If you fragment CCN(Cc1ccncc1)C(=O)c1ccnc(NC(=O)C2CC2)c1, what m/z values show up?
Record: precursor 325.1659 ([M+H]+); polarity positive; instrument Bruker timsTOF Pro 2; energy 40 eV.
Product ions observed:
**DOMINANT, >30%** 257.1400 [C14H17N4O+]
**INTERMEDIATE, 5-30%** 107.0607 [C6H7N2+], 92.0499 [C6H6N+], 121.0401 [C6H5N2O+], 135.0559 [C7H7N2O+], 228.1008, 240.1136 [C14H14N3O+], 218.1290 [C12H16N3O+]
